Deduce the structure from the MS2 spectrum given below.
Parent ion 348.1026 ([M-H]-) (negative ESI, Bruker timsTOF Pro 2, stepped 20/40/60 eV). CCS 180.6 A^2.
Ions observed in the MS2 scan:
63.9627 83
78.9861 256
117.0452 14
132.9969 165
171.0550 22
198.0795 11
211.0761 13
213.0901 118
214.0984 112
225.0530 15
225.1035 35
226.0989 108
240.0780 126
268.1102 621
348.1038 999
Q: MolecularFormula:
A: C16H19N3O4S
Q: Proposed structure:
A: CCc1cc(=O)[nH]c(-c2cccc(NC(=O)CCS(C)(=O)=O)c2)n1
